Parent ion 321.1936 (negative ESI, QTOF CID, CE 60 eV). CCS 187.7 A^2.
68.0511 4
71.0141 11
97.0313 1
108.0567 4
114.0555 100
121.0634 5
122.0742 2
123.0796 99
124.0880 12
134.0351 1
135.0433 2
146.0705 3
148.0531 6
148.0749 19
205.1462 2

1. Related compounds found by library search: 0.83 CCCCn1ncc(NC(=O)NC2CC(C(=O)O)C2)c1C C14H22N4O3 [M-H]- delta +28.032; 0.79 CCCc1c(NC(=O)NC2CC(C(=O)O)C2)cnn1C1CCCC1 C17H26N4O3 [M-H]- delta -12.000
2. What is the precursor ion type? [M-H]-
3. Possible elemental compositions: C16H26N4O3 (+1.2 ppm), C16H29ClF2N2 (+6.7 ppm), C16H31FO3S (+9.6 ppm); 18 CHNOPSFCl formulas within 10 ppm
4. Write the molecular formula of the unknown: C16H26N4O3
5. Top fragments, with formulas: 124.0880 C6H10N3-; 114.0555 C5H8NO2-; 71.0141 C3H3O2-
6. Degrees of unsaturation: 6
7. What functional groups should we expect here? carboxylic acid; urea; pyrazole
8. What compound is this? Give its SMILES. CC(C)Cn1ncc(NC(=O)NC2CC(C(=O)O)C2)c1C(C)C
